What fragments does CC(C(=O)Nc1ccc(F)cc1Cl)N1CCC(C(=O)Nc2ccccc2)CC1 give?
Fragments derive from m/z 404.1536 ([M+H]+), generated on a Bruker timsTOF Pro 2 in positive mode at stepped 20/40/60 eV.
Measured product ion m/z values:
Product m/z & I \\
231.150 & 100 \\
404.154 & 54 \\
138.092 & 49 \\
110.097 & 48 \\
166.087 & 9 \\
106.065 & 6 \\
94.065 & 5 \\
82.065 & 4 \\
126.092 & 4 \\
CCS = 202.9
